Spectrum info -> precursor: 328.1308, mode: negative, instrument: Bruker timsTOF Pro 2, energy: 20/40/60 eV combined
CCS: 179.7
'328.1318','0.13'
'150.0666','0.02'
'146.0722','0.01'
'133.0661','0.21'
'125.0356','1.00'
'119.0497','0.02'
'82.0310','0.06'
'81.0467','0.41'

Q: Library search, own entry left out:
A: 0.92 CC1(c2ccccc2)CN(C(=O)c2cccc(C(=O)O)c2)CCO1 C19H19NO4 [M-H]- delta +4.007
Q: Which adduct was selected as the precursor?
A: [M-H]-
Q: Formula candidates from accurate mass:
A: C17H25ClFNS (+0.2 ppm), C17H19N3O4 (+1.6 ppm), C10H16F5N7 (-2.0 ppm), C18H15N7 (-2.5 ppm); 45 CHNOPSFCl formulas within 10 ppm
Q: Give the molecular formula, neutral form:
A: C17H19N3O4
Q: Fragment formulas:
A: 133.0661 C9H9O-; 125.0356 C5H5N2O2-; 82.0310 C4H4NO-; 81.0467 C4H5N2-
Q: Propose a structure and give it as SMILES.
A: C(=O)(c1c(C(=O)O)cnn1C)N1CCOC(C)(c2ccccc2)C1
Q: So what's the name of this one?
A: 1-methyl-5-(2-methyl-2-phenylmorpholine-4-carbonyl)-1H-pyrazole-4-carboxylic acid
